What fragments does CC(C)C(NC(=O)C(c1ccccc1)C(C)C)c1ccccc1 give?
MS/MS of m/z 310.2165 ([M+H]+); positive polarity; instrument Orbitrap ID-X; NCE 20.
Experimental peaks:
133.101 100 C10H13+
178.123 56 C11H16NO+
91.054 37 C7H7+
310.217 28 C21H28NO+
105.070 2
